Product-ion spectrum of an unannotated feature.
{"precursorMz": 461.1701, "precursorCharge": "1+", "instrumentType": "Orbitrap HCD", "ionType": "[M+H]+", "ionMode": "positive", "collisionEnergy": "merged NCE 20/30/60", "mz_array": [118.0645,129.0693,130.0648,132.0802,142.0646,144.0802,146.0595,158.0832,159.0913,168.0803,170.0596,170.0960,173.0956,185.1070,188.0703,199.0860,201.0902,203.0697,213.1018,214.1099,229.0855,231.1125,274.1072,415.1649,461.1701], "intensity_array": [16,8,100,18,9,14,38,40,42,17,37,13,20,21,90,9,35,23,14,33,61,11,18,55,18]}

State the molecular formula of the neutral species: C26H24N2O6
Molecule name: EiM07-17155
Inferred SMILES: CC(Oc1ccc2c3c(c(=O)oc2c1)CCC3)C(=O)NC(Cc1c[nH]c2ccccc12)C(=O)O
